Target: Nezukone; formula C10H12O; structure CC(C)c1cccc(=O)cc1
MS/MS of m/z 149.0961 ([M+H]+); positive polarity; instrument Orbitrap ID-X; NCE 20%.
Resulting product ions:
peak 55.054 / 147, peak 91.054 / 38 "C7H7+", peak 107.049 / 375 "C7H7O+", peak 121.065 / 50 "C8H9O+", peak 131.086 / 39 "C10H11+", peak 134.073 / 25 "C9H10O+", peak 149.096 / 999 "C10H13O+"
